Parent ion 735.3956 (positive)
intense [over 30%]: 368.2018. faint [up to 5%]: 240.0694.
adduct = [2M+H]+
neutral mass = 367.1930
formula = C18H29N3O3S
smiles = c1(C(=O)N(CCC)C2CCNC2)cc(C)c(C)c(S(=O)(=O)N(C)C)c1
instrument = Bruker timsTOF Pro 2
collision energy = 40 eV
ccs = 274.6
